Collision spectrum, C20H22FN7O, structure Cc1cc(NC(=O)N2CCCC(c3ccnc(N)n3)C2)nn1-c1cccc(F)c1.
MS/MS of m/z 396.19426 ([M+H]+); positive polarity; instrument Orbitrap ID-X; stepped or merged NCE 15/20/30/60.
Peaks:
strong (>30%): 179.12915 [C9H15N4+] 218.07261 [C11H9FN3O+]
medium (5-30%): 150.10265 [C8H12N3+] 136.08698 [C7H10N3+] 148.05577 396.19405 [C20H23FN7O+] 149.05107
weak (<5%): 150.07154 175.06684 [C10H8FN2+] 135.04792 122.07125 [C6H8N3+] 151.06675 205.10847 [C10H13N4O+] 110.07125 [C5H8N3+] 162.10268 [C9H12N3+] 69.00830 [C2HN2O+]
